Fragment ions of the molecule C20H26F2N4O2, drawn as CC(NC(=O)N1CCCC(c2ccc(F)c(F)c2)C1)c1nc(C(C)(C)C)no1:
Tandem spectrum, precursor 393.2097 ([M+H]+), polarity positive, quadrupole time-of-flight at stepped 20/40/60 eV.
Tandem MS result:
{127.036, 48} <C7H5F2+>
{133.046, 4}
{153.052, 15} <C9H7F2+>
{164.042, 8} <C10H6F2+>
{179.068, 7} <C11H9F2+>
{181.047, 3} <C10H7F2O+>
{181.084, 4} <C11H11F2+>
{196.105, 33}
{198.110, 18} <C11H14F2N+>
{206.078, 8} <C12H10F2N+>
{224.089, 100} <C12H12F2NO+>
{393.211, 30} <C20H27F2N4O2+>
Ion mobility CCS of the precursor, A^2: 194.8
